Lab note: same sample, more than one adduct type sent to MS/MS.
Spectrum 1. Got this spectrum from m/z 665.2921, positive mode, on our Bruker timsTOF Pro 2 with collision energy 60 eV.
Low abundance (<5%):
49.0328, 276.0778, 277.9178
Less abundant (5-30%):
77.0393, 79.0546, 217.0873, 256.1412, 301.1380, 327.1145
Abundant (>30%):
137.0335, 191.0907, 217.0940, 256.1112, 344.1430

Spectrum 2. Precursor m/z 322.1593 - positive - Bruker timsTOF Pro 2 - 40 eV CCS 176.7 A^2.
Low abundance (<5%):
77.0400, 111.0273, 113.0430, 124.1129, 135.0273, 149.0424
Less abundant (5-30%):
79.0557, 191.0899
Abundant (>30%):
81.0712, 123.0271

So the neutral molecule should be 321.1514 from 665.2921 as [2M+Na]+, 321.1520 from 322.1593 as [M+H]+.
Which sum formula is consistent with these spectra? C16H23N3O2S
Fragmentation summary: from the [M+H]+ precursor, 191.0899 C12H15S+, 123.0271 C7H7S+, 81.0712 C6H9+, 79.0557 C6H7+, 77.0400 C6H5+
Enter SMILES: CC(NCC1(Sc2ccccc2)CCCC1)C(=O)NC(N)=O
